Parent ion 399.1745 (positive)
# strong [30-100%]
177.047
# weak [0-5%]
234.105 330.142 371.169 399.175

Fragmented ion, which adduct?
[M+H]+
Computed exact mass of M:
398.1667
Which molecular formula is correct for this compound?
C20H20F2N6O
Which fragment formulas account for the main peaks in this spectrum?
177.047 C9H6FN2O+
What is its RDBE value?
13
Inferred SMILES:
Cc1nnnn1-c1ccc(C(=O)N2CCCN(c3ccccc3F)CC2)c(F)c1
Instrument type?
Bruker timsTOF Pro 2
Which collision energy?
20 eV
Collision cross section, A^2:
197.6
